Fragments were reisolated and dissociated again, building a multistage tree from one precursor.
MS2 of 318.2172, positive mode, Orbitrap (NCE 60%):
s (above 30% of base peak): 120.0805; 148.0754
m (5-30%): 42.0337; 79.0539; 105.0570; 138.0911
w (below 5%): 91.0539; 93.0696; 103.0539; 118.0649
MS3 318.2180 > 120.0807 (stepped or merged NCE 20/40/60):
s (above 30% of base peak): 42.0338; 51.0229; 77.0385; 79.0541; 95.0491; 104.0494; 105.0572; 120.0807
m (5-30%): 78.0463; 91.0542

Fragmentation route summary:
C18H28N3O2+ -(C10H18N2O2)-> C8H10N+
ADDUCT	[M+H]+
FORMULA	C18H27N3O2
SMILES	C1CC(N2CCCN(C(=O)c3cccc(N(C)C)c3)CC2)CO1
